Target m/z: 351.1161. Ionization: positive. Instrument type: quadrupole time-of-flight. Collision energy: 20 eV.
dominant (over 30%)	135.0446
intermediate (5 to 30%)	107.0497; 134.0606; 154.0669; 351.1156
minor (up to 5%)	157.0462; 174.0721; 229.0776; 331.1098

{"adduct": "[M+H]+", "candidate_formulas": "C17H16F2N2O4 (+2.9 ppm), C12H25ClFO6P (+7.7 ppm), C15H24FO4PS (-8.2 ppm); 105 CHNOPSFCl formulas within 10 ppm", "formula": "C17H16F2N2O4", "groups": "urea; benzene ring", "smiles": "O=C(NCc1ccc2c(c1)OCO2)NCc1ccccc1OC(F)F"}
